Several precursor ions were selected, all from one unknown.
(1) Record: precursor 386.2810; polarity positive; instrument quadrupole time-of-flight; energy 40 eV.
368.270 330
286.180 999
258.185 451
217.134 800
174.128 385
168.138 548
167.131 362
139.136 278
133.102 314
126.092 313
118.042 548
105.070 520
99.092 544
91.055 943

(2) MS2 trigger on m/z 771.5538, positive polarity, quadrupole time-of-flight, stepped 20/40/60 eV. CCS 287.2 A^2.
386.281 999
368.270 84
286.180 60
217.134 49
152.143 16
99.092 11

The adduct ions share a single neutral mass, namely 385.2737 from 386.2810 as [M+H]+, 385.2733 from 771.5538 as [2M+H]+.
Empirical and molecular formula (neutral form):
C23H35N3O2
Which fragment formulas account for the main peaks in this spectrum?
from the [M+H]+ precursor, 286.180 C18H24NO2+, 217.134 C13H17N2O+, 168.138 C10H18NO+, 99.092 C5H11N2+, 91.055 C7H7+
Annotation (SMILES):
CN1CCN(Cc2ccc(C(=O)N3CC(C)(C)OC4(CCCC4)C3)cc2)CC1
